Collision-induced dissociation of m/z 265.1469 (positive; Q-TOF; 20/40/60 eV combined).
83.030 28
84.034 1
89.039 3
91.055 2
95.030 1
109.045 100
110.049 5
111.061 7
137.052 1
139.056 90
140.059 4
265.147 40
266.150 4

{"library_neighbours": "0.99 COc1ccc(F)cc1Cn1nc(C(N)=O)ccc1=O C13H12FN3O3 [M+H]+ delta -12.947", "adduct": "[M+H]+", "candidate_formulas": "C10H18F2N4O2 (-0.6 ppm), C15H21ClN2 (+1.1 ppm), C13H17FN4O (+3.7 ppm), C14H26Cl2 (-5.8 ppm), C10H21FN4OS (-9.0 ppm); 13 CHNOPSFCl formulas within 10 ppm", "formula": "C13H17FN4O", "fragments": "139.056 C8H8FO+; 111.061 C7H8F+; 109.045 C7H6F+; 83.030 C5H4F+", "diagnostic_ions": "109.045 = fluorobenzyl", "rdbe": "7", "smiles": "COc1ccc(F)cc1CNc1nnc(C(C)C)[nH]1"}
